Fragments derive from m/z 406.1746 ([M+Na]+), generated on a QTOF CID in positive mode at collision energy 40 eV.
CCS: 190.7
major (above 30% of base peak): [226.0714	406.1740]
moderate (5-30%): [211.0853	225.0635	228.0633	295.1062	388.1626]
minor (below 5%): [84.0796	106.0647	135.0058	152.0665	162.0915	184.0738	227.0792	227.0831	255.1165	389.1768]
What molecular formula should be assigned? C21H25N3O4
Structural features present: amide, benzene ring, piperidine, furan
Give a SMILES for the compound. CCNC(=O)c1ccc(CNC(=O)C2CCCCN2C(=O)c2ccco2)cc1
